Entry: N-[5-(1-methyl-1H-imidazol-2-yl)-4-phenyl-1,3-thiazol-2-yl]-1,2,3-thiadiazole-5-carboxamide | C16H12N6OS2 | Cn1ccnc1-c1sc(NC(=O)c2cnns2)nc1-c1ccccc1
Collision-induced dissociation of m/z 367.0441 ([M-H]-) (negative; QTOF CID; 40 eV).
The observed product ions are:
strong (>30%): 279.0708 264.0472 263.0396 [C14H7N4S-] 240.0598 [C13H10N3S-]
medium (5-30%): 97.9945
weak (<5%): 247.0988 224.0293 [C12H6N3S-] 99.0030
CCS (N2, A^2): 187.0
